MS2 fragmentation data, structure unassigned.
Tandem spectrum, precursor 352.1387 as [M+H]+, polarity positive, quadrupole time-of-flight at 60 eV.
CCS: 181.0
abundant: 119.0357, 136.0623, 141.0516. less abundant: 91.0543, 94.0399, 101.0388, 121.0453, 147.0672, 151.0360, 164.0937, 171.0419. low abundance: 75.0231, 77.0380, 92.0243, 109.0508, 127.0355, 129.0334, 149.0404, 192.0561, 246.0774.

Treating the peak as [M+H]+ leaves a neutral of 352.1387 - 1.0073 = 351.1314 Da.
Formula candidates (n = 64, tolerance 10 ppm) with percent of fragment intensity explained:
C13H17F4N5O2 -1.2 ppm, 98%
C12H18N9O2P -1.9 ppm, 100%
C16H16F3N5O +2.1 ppm, 99%
C14H21F3N3O2P -2.6 ppm, 98%
C19H15F2N5 +5.3 ppm, 98%
Both C16H16F3N5O and C12H18N9O2P annotate the same product ions, yet the formula is C16H16F3N5O (+2.1 ppm, RDBE 10).
Proposed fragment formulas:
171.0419 C9H6F3+, loss of C7H11N5O
149.0404 C9H6FO+, loss of C7H11F2N5
141.0516 C8H7F2+, loss of C8H10FN5O
136.0623 C5H6N5+, loss of C11H11F3O; protonated adenine
119.0357 C5H3N4+, loss of C11H14F3NO
101.0388 C8H5+, loss of C8H12F3N5O
91.0543 C7H7+, loss of C9H10F3N5O; benzyl/tropylium
Result: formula C16H16F3N5O, SMILES CCn1cnc2c(NC(CO)c3cccc(C(F)(F)F)c3)ncnc21
